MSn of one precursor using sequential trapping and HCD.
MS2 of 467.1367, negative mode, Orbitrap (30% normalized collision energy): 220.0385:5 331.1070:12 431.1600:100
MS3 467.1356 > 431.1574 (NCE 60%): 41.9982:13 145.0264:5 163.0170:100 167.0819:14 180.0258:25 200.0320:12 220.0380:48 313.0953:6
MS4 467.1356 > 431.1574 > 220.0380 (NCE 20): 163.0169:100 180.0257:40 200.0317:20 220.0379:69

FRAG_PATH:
C20H24ClF4N2O4- -(ClH)-> C20H23F4N2O4- -(C8H18FNO4)-> C12H5F3N-
Question: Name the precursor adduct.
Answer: [M+Cl]-
Question: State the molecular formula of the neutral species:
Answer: C20H24F4N2O4
Question: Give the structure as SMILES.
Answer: CC(C)(C)OC(=O)N1CCC(C(=O)NCC(=O)c2ccc(F)c(C(F)(F)F)c2)CC1
